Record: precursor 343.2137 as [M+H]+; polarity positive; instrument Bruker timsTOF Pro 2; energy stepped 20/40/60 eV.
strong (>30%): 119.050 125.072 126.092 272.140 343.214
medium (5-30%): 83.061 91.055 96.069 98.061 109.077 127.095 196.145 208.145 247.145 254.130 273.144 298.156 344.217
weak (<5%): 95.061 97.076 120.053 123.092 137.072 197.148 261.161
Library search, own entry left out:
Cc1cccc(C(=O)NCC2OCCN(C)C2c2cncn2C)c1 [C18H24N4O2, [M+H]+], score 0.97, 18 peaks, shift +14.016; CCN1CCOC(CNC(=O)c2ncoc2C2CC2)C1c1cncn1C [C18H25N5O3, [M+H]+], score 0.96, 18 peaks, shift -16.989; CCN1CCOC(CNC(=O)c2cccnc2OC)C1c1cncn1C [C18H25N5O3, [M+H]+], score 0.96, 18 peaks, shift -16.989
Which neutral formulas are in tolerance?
C12H26N10S (+0.5 ppm), C11H28ClFN8O (+1.6 ppm), C19H26N4O2 (+2.5 ppm), C18H31ClN2O2 (-2.9 ppm), C11H31ClN8S (-4.9 ppm); 33 CHNOPSFCl formulas within 10 ppm
Assigned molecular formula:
C19H26N4O2
Enter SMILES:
CCN1CCOC(CNC(=O)c2cccc(C)c2)C1c1cncn1C
